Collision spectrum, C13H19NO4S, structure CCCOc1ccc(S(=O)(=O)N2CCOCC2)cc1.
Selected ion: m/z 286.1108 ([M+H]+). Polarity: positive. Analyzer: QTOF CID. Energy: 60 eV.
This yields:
{"mz_array": [65.0394, 77.0387, 79.0551, 81.0337, 86.0602, 91.0546, 92.0624, 93.0338, 94.0424, 95.0484, 103.0550, 105.0699, 107.0503, 109.0290, 115.0551], "intensity_array": [4, 65, 23, 87, 17, 87, 8, 100, 6, 5, 11, 22, 13, 92, 36], "assignment": ["C5H5+", "C6H5+", "C6H7+", "", "C4H8NO+", "C7H7+", "C7H8+", "C6H5O+", "C6H6O+", "C6H7O+", "C8H7+", "C8H9+", "C7H7O+", "", "C9H7+"]}
